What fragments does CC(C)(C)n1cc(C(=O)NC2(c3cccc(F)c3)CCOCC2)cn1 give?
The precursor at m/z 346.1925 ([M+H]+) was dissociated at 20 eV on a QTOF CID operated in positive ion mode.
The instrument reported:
168.1138 100
179.0874 30 C11H12FO+
290.1298 20 C15H17FN3O2+
112.0513 17
161.0769 5 C11H10F+
346.1919 4 C19H25FN3O2+
151.0890 3
135.0613 3 C9H8F+
Ion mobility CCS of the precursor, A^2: 185.9
